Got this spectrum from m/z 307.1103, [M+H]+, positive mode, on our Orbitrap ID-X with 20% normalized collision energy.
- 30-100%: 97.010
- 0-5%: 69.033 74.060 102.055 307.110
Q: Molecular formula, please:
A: C15H18N2O3S
Q: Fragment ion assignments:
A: 97.010 C5H5S+, 74.060 C3H8NO+
Q: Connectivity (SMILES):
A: c1cc(CN(CCOC)C(=O)c2cc(C3CC3)on2)cs1
